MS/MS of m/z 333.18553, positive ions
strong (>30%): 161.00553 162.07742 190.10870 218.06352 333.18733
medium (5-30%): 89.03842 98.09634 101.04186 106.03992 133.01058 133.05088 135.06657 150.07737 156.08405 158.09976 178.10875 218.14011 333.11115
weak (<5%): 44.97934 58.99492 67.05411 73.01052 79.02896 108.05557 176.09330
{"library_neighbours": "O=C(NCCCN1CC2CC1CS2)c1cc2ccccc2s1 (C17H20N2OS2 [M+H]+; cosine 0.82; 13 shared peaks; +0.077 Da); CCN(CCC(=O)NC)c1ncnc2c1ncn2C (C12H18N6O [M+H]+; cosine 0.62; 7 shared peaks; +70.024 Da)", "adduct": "[M+H]+", "formula": "C16H24N6S", "fragments": "218.14011 C11H16N5+; 190.10870 C9H12N5+; 178.10875 C8H12N5+; 162.07742 C7H8N5+; 158.09976 C8H16NS+; 150.07737 C6H8N5+; 133.05088 C6H5N4+; 98.09634 C6H12N+", "smiles": "Cn1cnc2c(N3CCCN(C4CCSCC4)CC3)ncnc21", "instrument": "Orbitrap ID-X, MSn scans merged into one pseudo-MS2", "collision_energy": "stepped or merged NCE 20/30/40/60"}
